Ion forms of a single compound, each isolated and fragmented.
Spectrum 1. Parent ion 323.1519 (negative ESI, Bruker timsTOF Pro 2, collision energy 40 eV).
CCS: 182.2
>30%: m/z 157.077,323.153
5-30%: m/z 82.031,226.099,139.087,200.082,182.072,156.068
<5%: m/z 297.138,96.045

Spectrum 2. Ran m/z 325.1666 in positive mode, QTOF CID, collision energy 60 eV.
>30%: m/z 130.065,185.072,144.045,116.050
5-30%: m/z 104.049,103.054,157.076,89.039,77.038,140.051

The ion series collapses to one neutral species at 324.1592 from 323.1519 as [M-H]-, 324.1593 from 325.1666 as [M+H]+.
formula	C18H20N4O2
fragments	from the [M+H]+ precursor, 185.072 C11H9N2O+; 157.076 C10H9N2+; 140.051 C10H6N+; 104.049 C7H6N+; 77.038 C6H5+
smiles	Cc1[nH]c(-c2ccccc2)nc1C(=O)N1CCN2C(=O)CCC2C1
